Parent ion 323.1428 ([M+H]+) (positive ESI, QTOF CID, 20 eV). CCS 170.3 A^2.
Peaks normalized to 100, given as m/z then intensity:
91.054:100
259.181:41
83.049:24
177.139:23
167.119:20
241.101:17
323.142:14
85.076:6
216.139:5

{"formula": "C16H22N2O3S", "smiles": "CC1CC1C(=O)N1CCN(S(=O)(=O)Cc2ccccc2)CC1"}
